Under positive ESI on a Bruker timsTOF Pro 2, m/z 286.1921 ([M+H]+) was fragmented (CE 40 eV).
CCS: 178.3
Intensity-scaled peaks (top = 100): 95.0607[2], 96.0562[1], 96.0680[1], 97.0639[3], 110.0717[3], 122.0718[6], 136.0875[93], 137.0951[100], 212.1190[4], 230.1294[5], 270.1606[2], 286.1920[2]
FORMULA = C17H23N3O
SMILES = CC(C)(C)c1ccc(OCc2nnc3n2CCCC3)cc1
NAME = 3-[(4-tert-butylphenoxy)methyl]-5H,6H,7H,8H-[1,2,4]triazolo[4,3-a]pyridine
